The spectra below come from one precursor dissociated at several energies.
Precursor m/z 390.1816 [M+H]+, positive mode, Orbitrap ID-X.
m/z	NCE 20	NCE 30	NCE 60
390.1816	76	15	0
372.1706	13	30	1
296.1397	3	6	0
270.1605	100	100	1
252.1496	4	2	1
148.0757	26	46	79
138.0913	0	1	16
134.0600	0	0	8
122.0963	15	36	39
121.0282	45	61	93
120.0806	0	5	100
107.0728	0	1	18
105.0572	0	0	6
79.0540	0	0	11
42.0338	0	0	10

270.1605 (C16H20N3O+) is most intense at low collision energy but is overtaken by 120.0806 (C8H10N+) at high collision energy.
1. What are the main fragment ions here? 372.1706 C23H22N3O2+, 270.1605 C16H20N3O+, 148.0757 C9H10NO+, 122.0963 C8H12N+, 121.0282 C7H5O2+, 120.0806 C8H10N+, 107.0728 C7H9N+, 79.0540 C6H7+
2. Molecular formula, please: C23H23N3O3
3. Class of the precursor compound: Benzene and substituted derivatives / Anilides
4. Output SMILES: Cc1ccc(NC(=O)c2cccc(N(C)C)c2)cc1NC(=O)c1ccc(O)cc1
